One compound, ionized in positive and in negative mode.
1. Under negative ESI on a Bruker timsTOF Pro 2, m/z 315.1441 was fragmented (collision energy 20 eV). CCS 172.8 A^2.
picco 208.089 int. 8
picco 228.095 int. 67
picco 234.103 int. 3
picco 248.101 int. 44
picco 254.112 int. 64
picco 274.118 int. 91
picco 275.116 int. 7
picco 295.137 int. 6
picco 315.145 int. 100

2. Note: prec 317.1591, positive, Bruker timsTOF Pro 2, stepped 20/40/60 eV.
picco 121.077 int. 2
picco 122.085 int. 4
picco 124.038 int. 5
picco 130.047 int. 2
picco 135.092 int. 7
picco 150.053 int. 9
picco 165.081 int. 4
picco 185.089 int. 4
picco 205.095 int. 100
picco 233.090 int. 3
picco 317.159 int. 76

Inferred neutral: 316.1514 from 315.1441 as [M-H]-; 316.1518 from 317.1591 as [M+H]+
Top-ranked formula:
C14H19F3N4O
Which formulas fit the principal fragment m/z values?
from the [M-H]- precursor, 295.137 C14H17F2N4O-, 274.118 C12H15F3N3O-, 254.112 C12H14F2N3O-, 248.101 C10H13F3N3O-, 208.089 C10H11FN3O-
Structure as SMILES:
Cc1nn(CC(F)(F)F)c(C)c1C(C)C(=O)NC(C)CC#N
Compound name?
N-(1-cyanopropan-2-yl)-2-[3,5-dimethyl-1-(2,2,2-trifluoroethyl)-1H-pyrazol-4-yl]propanamide
